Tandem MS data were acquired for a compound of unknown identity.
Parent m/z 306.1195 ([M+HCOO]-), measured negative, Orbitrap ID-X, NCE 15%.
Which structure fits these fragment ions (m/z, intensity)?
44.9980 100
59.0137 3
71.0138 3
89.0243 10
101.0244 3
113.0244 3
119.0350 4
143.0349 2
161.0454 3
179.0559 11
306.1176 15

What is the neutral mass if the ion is [M+HCOO]-? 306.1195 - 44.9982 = 261.1213 Da.
At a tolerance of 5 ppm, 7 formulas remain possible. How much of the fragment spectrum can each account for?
C7H15F4N5O +0.1 ppm, 94%
C11H19NO6 +0.2 ppm, 100%
C12H15N5O2 -4.9 ppm, 90%
Note: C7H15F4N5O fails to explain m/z 119.0350, but C11H19NO6 accounts for it as C4H7O4-.
Highest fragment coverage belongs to C11H19NO6, which deviates by +0.2 ppm and has RDBE 3.
Major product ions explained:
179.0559 C6H11O6-, loss of C6H9NO2
119.0350 C4H7O4-, loss of C8H13NO4
89.0243 C3H5O3-, loss of C9H15NO5
59.0137 C2H3O2-, loss of C10H17NO6; acetate or sugar cross-ring ion
44.9980 CHO2-, loss of C11H19NO6
Bond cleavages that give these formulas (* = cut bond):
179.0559 *OC1OC(CO)C(O)C(O)C1O
119.0350 *OC(CO)C(O)C(*)O
Candidate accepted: CC(C#N)C(C)OC1OC(CO)C(O)C(O)C1O, C11H19NO6.
Class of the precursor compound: Organic oxygen compounds > Organooxygen compounds > Carbohydrates and carbohydrate conjugates
